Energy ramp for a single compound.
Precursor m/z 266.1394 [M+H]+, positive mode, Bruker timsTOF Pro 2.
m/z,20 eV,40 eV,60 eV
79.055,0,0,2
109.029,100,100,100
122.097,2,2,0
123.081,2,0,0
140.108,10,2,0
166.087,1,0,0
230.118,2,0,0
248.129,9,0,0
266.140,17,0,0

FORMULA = C14H19NO4
SMILES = Cc1ccc(C(=O)N2CCCCC2CCC(=O)O)o1
